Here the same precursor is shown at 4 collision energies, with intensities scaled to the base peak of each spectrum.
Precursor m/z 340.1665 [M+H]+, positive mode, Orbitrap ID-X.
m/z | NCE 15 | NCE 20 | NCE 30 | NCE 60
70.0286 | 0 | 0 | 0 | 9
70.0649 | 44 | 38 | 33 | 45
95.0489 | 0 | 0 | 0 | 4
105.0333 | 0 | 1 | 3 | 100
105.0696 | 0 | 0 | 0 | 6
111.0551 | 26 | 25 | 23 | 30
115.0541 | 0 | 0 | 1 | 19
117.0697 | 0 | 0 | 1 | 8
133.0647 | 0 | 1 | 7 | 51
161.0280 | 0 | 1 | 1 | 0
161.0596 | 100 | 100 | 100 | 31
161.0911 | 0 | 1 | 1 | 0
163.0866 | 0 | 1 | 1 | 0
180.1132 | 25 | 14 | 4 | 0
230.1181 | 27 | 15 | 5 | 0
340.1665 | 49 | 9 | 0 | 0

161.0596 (C10H9O2+) dominates at low energy and 105.0333 (C7H5O+) at high energy.
{"fragments": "230.1181 C14H16NO2+; 180.1132 C9H14N3O+; 161.0596 C10H9O2+; 133.0647 C9H9O+; 115.0541 C9H7+; 111.0551 C5H7N2O+; 105.0333 C7H5O+; 70.0649 C4H8N+", "formula": "C19H21N3O3", "name": "1-{3-[(2-methylpyrimidin-4-yl)oxy]pyrrolidin-1-yl}-4-phenylbutane-1,4-dione", "smiles": "Cc1nccc(OC2CCN(C(=O)CCC(=O)c3ccccc3)C2)n1"}
